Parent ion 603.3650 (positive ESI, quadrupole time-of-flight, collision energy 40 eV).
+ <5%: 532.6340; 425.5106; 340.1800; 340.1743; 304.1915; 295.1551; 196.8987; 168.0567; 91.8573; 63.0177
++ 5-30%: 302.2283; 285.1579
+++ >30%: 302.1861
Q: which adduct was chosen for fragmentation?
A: [2M+H]+
Q: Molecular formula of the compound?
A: C17H23N3O2
Q: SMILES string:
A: NC12CCCC1CN(C(=O)c1cc(=O)[nH]c3c1CCCC3)C2
